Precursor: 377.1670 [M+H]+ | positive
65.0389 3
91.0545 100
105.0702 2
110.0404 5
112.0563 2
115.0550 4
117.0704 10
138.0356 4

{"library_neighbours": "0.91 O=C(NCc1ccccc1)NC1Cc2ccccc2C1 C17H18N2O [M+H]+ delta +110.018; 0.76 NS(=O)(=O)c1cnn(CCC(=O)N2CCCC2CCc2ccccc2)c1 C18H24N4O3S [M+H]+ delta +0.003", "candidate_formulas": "C14H24N4O8 (+0.8 ppm), C15H23ClF2N6O (+1.9 ppm), C23H21FN2O2 (+2.7 ppm), C16H18F2N8O (+6.8 ppm), C15H20F4N6O (-10.0 ppm); 97 CHNOPSFCl formulas within 10 ppm", "formula": "C23H21FN2O2", "fragments": "117.0704 C9H9+, 110.0404 C6H5FN+, 91.0545 C7H7+", "diagnostic_ions": "91.0545 = benzyl/tropylium", "smiles": "NC(=O)c1cc(NC(=O)C(Cc2ccccc2)Cc2ccccc2)ccc1F", "instrument": "Bruker timsTOF Pro 2", "collision_energy": "60 eV", "ccs": "189.6"}
